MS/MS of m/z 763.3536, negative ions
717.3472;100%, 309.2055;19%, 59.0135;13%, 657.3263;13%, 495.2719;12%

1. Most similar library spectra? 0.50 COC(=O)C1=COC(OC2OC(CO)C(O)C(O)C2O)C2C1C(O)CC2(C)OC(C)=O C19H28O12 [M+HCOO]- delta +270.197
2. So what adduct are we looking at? [M+HCOO]-
3. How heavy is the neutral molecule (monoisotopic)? 718.3564
4. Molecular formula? C38H54O13
5. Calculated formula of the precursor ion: C39H55O15-
6. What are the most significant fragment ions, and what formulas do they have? 717.3472 C38H53O13-; 309.2055 C18H29O4-; 59.0135 C2H3O2-
7. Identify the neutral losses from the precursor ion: CH2O2 (formic acid from the adduct) to 717.3472
8. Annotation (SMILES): CC(=O)OC(C)(C)C=CC(=O)C(C)(O)C1C(O)CC2(C)C3CC=C4C(C=C(OC5OC(CO)C(O)C(O)C5O)C(=O)C4(C)C)C3(C)C(=O)CC12C
9. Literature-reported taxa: Citrullus colocynthis, Citrullus lanatus
10. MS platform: Orbitrap ID-X
11. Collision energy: 20% (normalized)
